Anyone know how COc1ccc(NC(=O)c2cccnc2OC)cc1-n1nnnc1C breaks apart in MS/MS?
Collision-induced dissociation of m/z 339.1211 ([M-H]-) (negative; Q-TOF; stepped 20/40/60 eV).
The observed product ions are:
339.1225:63 [C16H15N6O3-]
324.0979:25 [C15H12N6O3-]
296.0931:48
281.0692:25
280.0972:10
264.0660:7
202.0627:13
188.0466:15
187.0389:16
173.0363:12
173.0225:17
172.0522:40 [C9H6N3O-]
161.0358:10
160.0518:100 [C8H6N3O-]
159.0437:11
145.0643:8
133.0410:12 [C7H5N2O-]
119.0255:46 [C6H3N2O-]
